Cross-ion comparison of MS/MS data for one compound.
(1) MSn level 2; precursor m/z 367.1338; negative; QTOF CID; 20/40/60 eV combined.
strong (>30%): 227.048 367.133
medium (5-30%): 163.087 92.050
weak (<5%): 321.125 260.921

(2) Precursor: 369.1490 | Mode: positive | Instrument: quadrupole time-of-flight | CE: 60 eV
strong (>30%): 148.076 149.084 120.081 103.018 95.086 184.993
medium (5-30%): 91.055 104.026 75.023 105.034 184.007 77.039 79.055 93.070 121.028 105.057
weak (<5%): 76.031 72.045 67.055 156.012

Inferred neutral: 368.1411 from 367.1338 as [M-H]-, 368.1417 from 369.1490 as [M+H]+
1. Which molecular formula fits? C17H24N2O5S
2. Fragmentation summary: from the [M+H]+ precursor, 149.084 C9H11NO+, 148.076 C9H10NO+, 120.081 C8H10N+, 103.018 C7H3O+, 95.086 C7H11+
3. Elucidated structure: CN(C)C(=O)c1cccc(S(=O)(=O)NCC2CCC(C(=O)O)CC2)c1
